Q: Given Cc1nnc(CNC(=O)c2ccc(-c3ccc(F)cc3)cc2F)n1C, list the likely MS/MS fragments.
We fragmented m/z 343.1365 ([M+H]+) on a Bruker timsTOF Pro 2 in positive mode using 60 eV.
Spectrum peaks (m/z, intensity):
98.0713 3 C4H8N3+
110.0718 7 C5H8N3+
169.0451 34 C12H6F+
187.0371 2 C12H5F2+
188.0437 100 C12H6F2+
217.0464 40 C13H7F2O+
